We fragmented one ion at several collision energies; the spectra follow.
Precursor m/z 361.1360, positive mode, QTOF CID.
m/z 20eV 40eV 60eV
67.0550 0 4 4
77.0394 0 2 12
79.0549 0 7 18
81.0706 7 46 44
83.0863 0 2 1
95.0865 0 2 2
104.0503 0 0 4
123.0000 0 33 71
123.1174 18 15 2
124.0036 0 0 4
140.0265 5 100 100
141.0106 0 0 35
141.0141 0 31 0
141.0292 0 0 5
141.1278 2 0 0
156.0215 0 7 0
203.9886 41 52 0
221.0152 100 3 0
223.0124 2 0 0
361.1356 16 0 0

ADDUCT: [M+H]+
FORMULA: C16H25ClN2O3S
SMILES: CC(CO)(NCc1ccc(S(N)(=O)=O)c(Cl)c1)C1CCCCC1
NAME: 2-chloro-4-{[(2-cyclohexyl-1-hydroxypropan-2-yl)amino]methyl}benzene-1-sulfonamide
